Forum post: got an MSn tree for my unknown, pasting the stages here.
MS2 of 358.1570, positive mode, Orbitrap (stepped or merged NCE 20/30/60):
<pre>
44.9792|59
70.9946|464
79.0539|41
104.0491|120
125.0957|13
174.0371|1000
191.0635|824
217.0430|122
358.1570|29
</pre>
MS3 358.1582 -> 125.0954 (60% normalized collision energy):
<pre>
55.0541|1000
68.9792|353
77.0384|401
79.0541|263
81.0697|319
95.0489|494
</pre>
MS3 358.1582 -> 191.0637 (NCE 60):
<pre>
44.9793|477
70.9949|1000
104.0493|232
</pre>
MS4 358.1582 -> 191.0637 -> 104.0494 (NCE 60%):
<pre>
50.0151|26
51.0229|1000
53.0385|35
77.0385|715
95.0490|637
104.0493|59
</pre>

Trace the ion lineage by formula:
C19H24N3O2S+ -(C11H11N3OS)-> C8H13O+
C19H24N3O2S+ -(C9H13NO2)-> C10H11N2S+ -(C3H5NS)-> C7H6N+
adduct: [M+H]+
formula: C19H23N3O2S
smiles: O=C(NCc1csc(-c2ccccc2)n1)NC1CCCC2OCCC12
